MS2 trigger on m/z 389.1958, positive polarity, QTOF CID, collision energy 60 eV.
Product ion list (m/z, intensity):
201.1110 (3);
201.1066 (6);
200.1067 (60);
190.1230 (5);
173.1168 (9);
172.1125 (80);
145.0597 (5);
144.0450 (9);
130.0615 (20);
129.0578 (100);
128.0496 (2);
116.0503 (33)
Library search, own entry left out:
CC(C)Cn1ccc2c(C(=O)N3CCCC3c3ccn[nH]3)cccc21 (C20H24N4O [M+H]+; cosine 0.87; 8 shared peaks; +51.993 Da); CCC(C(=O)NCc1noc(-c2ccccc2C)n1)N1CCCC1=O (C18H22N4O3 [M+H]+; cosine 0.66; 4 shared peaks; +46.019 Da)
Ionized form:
[M+Na]+
Elemental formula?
C21H26N4O2
Major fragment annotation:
200.1067 C13H14NO+; 172.1125 C12H14N+; 129.0578 C9H7N+
Rings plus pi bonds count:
11
What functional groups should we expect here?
amide; benzene ring; indole; piperidine
Can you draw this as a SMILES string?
Cc1nc(C2CCCCN2C(=O)c2cccc3c2ccn3CC(C)C)no1
Common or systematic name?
4-[2-(5-methyl-1,2,4-oxadiazol-3-yl)piperidine-1-carbonyl]-1-(2-methylpropyl)-1H-indole
